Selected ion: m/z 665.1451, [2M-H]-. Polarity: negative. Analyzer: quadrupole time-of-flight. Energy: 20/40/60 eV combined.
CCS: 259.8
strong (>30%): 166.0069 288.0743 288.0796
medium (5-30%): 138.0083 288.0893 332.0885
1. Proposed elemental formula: C17H16ClNO4
2. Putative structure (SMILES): COCc1ccc(C(=O)NC(C(=O)O)c2ccc(Cl)cc2)cc1
3. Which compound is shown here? 2-(4-chlorophenyl)-2-{[4-(methoxymethyl)phenyl]formamido}acetic acid
